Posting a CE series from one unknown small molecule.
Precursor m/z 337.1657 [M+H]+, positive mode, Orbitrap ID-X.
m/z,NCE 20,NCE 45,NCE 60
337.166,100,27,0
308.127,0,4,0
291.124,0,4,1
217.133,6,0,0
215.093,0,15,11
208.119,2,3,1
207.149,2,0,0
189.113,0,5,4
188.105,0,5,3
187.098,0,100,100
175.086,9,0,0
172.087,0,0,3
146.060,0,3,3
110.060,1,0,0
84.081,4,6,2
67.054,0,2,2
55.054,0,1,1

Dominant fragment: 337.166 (C19H21N4O2+) at low energy, 187.098 (C10H11N4+) at high energy.
1. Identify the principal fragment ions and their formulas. 215.093 C11H11N4O+, 187.098 C10H11N4+
2. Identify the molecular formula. C19H20N4O2
3. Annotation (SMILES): CCOc1ccccc1C(=O)NCc1cc(-c2ccncc2)nn1C
